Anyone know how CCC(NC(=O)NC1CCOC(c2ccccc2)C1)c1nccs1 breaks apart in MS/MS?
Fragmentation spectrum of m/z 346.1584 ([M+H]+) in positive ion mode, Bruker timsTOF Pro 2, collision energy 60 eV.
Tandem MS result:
{(86.0060, 16) <C3H4NS+>; (91.0546, 7) <C7H7+>; (93.0574, 2) <C6H7N+>; (98.0063, 39) <C4H4NS+>; (115.0547, 8) <C9H7+>; (117.0703, 12) <C9H9+>; (126.0378, 100) <C6H8NS+>; (127.0543, 3) <C10H7+>; (128.0629, 12) <C10H8+>}
